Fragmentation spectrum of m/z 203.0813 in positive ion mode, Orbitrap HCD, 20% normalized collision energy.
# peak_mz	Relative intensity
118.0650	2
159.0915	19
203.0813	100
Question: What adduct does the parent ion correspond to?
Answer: [M+H]+
Question: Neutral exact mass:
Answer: 202.0742
Question: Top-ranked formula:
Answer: C11H10N2O2
Question: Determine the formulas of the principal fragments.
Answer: 159.0915 C10H11N2+
Question: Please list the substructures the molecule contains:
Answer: carboxylic acid; benzene ring; pyrazole
Question: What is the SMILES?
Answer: Cn1nc(-c2ccccc2)cc1C(=O)O
